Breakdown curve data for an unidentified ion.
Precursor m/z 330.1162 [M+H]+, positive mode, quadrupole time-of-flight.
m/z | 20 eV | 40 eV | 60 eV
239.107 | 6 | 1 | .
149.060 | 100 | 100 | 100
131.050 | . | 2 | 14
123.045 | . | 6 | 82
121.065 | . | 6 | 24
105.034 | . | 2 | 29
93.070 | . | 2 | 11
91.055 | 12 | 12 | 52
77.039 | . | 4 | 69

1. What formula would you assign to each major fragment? 149.060 C9H9O2+; 131.050 C9H7O+; 123.045 C7H7O2+; 121.065 C8H9O+; 105.034 C7H5O+; 93.070 C7H9+; 91.055 C7H7+; 77.039 C6H5+
2. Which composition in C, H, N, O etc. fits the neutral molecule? C18H19NO3S
3. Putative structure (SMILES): O=C(CSCc1ccccc1)NCc1ccc2c(c1)OCCO2
